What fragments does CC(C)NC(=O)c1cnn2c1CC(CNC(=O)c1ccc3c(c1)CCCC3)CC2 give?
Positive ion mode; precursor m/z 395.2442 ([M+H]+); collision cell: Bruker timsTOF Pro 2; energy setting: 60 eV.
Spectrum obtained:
      m/z intensity Annotation
=============================
  91.0544        33     C7H7+
 106.0654         8    C7H8N+
 115.0545         4     C9H7+
 116.0496         3    C8H6N+
 116.0622        10     C9H8+
 118.0523         3   C7H6N2+
 129.0702        11    C10H9+
 131.0857        35   C10H11+
 133.0761         7   C8H9N2+
 135.0914         5  C8H11N2+
 157.0650         5   C11H9O+
 158.0967         4  C11H12N+
 159.0808       100  C11H11O+
 161.0714        84  C9H9N2O+
 262.1338         6 C17H16N3+
 276.1135         4 C17H14N3O+
 277.1196         4
 289.1293         4
 290.1297        24 C18H16N3O+
 318.1605        44 C20H20N3O+
CCS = 201.2
